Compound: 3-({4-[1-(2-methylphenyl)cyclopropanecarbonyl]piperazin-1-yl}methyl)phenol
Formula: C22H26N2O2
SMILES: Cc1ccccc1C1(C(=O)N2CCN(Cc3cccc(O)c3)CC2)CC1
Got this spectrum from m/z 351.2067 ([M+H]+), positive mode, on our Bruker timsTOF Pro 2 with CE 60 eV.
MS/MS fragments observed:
> 30 % | 131.0861 [C10H11+] 91.0547 [C7H7+]
5–30 % | 129.0704 [C10H9+] 116.0625 [C9H8+] 115.0548 [C9H7+] 107.0499 [C7H7O+]
≤ 5 % | 128.0626 [C10H8+] 103.0547 [C8H7+] 77.0394 [C6H5+]
